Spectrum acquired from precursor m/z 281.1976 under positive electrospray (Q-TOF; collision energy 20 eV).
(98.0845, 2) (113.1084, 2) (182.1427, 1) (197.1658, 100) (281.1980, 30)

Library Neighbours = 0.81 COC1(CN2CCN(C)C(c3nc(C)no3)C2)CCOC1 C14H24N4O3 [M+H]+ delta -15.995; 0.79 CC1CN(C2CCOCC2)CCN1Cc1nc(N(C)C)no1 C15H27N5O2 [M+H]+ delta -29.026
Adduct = [M+H]+
Formula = C14H24N4O2
Name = 1-methyl-2-(3-methyl-1,2,4-oxadiazol-5-yl)-4-[(oxan-2-yl)methyl]piperazine
Smiles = O1CCCCC1CN1CCN(C)C(c2nc(C)no2)C1
